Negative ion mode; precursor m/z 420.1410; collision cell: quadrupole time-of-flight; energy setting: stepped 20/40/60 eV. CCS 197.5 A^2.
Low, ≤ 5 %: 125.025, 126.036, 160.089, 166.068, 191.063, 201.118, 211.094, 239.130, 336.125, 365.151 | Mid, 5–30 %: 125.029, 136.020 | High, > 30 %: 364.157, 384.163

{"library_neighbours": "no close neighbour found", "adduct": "[M+Cl]-", "neutral_mass": "385.1714", "candidate_formulas": "C20H21F2N5O (+0.5 ppm), C19H28FNO4S (-1.8 ppm), C12H28N5O7P (-2.7 ppm), C17H34Cl2NO2P (+3.1 ppm), C10H25FN9O4P (-9.1 ppm); 76 CHNOPSFCl formulas within 10 ppm", "formula": "C20H21F2N5O", "fragments": "384.163 C20H20F2N5O-, 364.157 C20H19FN5O-, 136.020 C7H3FNO-", "neutral_losses": "ClH (hydrogen chloride) to 384.163", "smiles": "CC(C(=O)Nc1ccc(F)cc1F)N1CCC(c2nnc3ccccn23)CC1"}
